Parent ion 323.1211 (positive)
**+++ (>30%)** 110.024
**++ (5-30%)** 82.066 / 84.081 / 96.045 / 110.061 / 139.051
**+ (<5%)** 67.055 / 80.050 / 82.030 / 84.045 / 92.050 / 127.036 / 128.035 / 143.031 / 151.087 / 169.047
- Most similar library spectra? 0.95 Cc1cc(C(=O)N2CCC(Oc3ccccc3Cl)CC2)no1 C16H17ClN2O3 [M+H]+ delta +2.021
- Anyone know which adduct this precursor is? [M+H]+
- Formula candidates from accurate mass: C16H16F2N2O3 (+2.9 ppm), C9H19N6O5P (-5.1 ppm), C10H17F2N6O2P (+6.1 ppm), C15H24ClFO2S (-9.7 ppm); 61 CHNOPSFCl formulas within 10 ppm
- Anyone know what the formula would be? C16H16F2N2O3
- What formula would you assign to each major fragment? 143.031 C7H5F2O+, 84.081 C5H10N+, 82.066 C5H8N+
- Key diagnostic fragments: 84.081 = tetrahydropyridinium (piperidine type)
- Sum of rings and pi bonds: 9
- functional_groups: amide; benzene ring; piperidine; aryl fluoride
- Propose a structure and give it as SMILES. Cc1cc(C(=O)N2CCC(Oc3ccc(F)cc3F)CC2)no1
- Which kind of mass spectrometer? Bruker timsTOF Pro 2
- Which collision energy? 40 eV
- CCS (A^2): 173.2
